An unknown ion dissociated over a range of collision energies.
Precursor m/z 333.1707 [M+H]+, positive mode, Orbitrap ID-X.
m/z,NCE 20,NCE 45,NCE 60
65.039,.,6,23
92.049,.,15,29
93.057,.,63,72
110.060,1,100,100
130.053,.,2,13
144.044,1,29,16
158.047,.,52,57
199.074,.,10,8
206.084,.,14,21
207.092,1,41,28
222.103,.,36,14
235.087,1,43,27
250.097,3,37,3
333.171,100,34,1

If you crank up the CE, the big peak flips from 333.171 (C20H21N4O+) to 110.060 (C6H8NO+).
What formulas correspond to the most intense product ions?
235.087 C15H11N2O+, 222.103 C14H12N3+, 207.092 C14H11N2+, 206.084 C14H10N2+, 110.060 C6H8NO+, 93.057 C6H7N+, 92.049 C6H6N+
What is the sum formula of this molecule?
C20H20N4O
Connectivity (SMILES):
CCCCc1nnc(-c2cc3ccccc3n2Cc2ccccn2)o1
